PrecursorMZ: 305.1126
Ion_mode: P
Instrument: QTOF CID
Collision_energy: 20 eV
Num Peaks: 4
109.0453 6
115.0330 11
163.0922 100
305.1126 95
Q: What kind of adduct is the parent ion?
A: [M+H]+
Q: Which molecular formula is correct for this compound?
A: C16H17FN2OS
Q: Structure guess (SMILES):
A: c1cccc(C2(C(=O)Nc3nc(C)cs3)CCCC2)c1F
